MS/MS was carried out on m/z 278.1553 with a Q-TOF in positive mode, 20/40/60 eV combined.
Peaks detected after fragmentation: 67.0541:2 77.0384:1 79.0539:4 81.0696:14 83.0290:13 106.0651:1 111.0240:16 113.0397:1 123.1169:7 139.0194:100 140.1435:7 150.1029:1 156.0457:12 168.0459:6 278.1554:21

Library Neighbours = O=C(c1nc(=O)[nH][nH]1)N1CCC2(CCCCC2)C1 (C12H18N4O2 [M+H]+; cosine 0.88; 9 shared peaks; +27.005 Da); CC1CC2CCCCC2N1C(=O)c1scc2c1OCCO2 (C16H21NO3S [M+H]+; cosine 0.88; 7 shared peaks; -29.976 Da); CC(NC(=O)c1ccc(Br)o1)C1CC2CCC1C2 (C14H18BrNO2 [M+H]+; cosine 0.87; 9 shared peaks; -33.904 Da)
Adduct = [M+H]+
Candidate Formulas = C16H20FNO2 (+0.8 ppm), C9H20FN7S (-1.7 ppm), C11H21ClFN5 (+3.9 ppm), C16H23NOS (-7.3 ppm); 12 CHNOPSFCl formulas within 10 ppm
Formula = C16H20FNO2
Name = N-[(1R,2S)-2-cyclohexylcyclopropyl]-3-fluoro-4-hydroxybenzamide
Smiles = c1cc(C(=O)NC2CC2C2CCCCC2)cc(F)c1O
